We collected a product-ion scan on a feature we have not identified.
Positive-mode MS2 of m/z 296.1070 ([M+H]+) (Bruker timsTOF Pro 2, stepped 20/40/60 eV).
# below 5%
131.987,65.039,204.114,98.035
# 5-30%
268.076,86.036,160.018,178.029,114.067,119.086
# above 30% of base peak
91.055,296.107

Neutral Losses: C2H4 (ethylene) to 268.076
Formula: C13H17N3O3S
Rdbe: 7
Smiles: CCn1c(O)nnc1S(=O)(=O)CCCc1ccccc1
